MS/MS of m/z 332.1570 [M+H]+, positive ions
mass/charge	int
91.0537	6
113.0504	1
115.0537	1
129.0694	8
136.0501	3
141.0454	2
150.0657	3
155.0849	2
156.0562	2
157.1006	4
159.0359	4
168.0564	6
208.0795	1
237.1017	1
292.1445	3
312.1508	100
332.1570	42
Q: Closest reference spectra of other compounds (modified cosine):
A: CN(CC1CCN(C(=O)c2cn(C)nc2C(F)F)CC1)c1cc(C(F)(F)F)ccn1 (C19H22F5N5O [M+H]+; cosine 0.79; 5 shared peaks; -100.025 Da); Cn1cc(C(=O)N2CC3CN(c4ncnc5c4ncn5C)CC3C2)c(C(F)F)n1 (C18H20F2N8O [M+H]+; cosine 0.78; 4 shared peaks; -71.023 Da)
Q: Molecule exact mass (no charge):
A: 331.1496
Q: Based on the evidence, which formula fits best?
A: C18H19F2N3O
Q: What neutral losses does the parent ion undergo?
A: FH (hydrogen fluoride) to 312.1508
Q: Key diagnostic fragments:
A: 91.0537 = benzyl/tropylium
Q: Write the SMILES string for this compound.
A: Cn1cc(C(=O)N2CC3(CC(c4ccccc4)C3)C2)c(C(F)F)n1
Q: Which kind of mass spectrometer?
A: Orbitrap ID-X
Q: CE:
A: NCE 20
